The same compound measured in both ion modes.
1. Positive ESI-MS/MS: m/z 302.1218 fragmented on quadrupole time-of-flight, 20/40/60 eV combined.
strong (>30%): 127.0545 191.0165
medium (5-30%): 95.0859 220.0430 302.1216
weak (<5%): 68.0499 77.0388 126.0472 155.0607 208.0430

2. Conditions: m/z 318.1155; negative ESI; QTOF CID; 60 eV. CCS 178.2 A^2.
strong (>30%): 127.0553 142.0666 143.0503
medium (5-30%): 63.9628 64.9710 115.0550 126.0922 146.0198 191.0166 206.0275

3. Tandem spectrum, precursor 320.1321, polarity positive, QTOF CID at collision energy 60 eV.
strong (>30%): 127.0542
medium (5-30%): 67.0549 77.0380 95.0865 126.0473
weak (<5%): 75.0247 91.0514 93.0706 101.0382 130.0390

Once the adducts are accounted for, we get 319.1251 from 302.1218 as [M+H-H2O]+; 319.1228 from 318.1155 as [M-H]-; 319.1248 from 320.1321 as [M+H]+.
Formula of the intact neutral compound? C17H21NO3S
Fragmentation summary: from the [M-H]- precursor, 191.0166 C10H7O2S-; 146.0198 C9H6S-; 127.0553 C10H7-; 126.0922 C7H12NO-; 64.9710 HO2S-
Structure, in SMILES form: O=S(=O)(NCC1CCCC(O)C1)c1ccc2ccccc2c1
Exam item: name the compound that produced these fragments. N-[(3-hydroxycyclohexyl)methyl]naphthalene-2-sulfonamide
